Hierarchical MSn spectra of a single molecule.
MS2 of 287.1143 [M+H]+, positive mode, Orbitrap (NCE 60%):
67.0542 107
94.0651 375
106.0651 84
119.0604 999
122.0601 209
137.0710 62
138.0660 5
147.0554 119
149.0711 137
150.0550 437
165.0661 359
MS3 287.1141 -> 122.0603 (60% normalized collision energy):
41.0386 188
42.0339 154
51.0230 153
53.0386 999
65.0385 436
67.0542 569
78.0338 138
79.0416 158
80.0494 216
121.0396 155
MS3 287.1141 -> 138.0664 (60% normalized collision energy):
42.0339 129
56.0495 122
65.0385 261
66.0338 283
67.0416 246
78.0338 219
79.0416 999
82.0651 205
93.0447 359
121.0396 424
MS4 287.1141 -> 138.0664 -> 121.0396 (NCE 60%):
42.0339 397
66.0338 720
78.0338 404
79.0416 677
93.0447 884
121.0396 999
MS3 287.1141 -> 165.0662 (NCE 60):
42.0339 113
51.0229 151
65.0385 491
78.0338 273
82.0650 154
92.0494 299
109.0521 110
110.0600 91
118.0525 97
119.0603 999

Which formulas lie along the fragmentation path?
C14H15N4O3+ -(C7H7N3O2)-> C7H8NO+
C14H15N4O3+ -(C8H7NO2)-> C6H8N3O+ -(H3N)-> C6H5N2O+
C14H15N4O3+ -(C6H6N2O)-> C8H9N2O2+
Question: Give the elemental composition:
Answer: C14H14N4O3
Question: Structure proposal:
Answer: C(=O)(NN=Cc1c(CO)cnc(C)c1O)c1ccncc1
Question: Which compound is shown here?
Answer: Pyridoxal isonicotinoyl hydrazone
